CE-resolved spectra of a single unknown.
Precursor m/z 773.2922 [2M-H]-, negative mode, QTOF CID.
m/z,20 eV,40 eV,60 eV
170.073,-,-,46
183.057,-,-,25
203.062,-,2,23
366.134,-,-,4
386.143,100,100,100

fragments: 183.057 C11H7N2O-, 170.073 C10H8N3-
formula: C22H18FN5O
smiles: N#Cc1ccc(N2CCC(C(=O)Nc3ccc(-c4cncnc4)cc3)C2)c(F)c1
